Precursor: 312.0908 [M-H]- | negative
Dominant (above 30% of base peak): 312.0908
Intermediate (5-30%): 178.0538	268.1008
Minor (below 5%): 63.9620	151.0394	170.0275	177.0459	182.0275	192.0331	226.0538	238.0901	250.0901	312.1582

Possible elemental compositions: C16H16N3O2P (+0.2 ppm), C17H16ClN3O (-0.4 ppm), C14H19NO5S (-1.0 ppm), C10H15F4N5S (-1.1 ppm), C12H13F2N5O3 (-1.8 ppm); 21 CHNOPSFCl formulas within 5 ppm. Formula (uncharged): C14H19NO5S. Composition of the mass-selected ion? C14H18NO5S-. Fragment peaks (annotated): 268.1008 C13H18NO3S-, 178.0538 C6H12NO3S-, 170.0275 C7H8NO2S-. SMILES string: O=C(O)c1ccc(CS(=O)(=O)NCCC2CCCO2)cc1. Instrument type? Orbitrap ID-X. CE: NCE 20%.
